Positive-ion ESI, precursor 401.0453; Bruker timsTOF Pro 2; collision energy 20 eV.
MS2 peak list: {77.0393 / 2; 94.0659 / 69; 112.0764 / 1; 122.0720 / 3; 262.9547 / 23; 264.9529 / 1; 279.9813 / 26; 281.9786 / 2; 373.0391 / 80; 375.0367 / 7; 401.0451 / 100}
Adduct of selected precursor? [M+H]+. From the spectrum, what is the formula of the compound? C16H12ClF3N4OS. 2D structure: O=C(NC1CCc2[nH]nnc2C1)c1sc2cc(C(F)(F)F)ccc2c1Cl.
